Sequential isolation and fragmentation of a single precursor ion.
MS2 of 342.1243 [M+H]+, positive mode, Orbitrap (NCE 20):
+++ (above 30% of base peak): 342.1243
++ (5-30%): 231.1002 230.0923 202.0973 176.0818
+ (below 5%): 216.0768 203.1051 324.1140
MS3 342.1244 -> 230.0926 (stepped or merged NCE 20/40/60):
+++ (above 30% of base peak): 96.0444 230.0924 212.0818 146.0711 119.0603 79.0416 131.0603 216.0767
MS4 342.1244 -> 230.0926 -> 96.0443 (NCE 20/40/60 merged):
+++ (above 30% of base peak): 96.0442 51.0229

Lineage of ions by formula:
C18H17FN3O3+ -(C6H5FO)-> C12H12N3O2+
1. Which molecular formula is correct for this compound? C18H16FN3O3
2. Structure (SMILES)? Cc1nc2ccccn2c(=O)c1NC(=O)C(C)Oc1ccccc1F
